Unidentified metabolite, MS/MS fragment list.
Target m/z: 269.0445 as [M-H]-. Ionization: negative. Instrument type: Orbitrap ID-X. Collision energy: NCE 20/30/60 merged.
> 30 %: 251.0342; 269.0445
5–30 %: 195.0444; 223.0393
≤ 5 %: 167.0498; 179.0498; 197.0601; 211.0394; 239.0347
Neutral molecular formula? C15H10O5. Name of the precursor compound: Lucidin. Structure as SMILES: O=C1c2ccccc2C(=O)c2c1cc(O)c(CO)c2O. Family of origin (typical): Rubiaceae.
